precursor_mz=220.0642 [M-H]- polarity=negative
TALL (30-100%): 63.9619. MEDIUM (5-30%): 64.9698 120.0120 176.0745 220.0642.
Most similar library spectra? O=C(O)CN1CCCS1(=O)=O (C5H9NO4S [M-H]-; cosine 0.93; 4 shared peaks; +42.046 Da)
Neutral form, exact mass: 221.0722
What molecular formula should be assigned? C8H15NO4S
Which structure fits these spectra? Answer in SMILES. C1CCN(C(C(=O)O)C(C)C)S1(=O)=O
Instrument: Orbitrap ID-X
Collision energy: NCE 30%
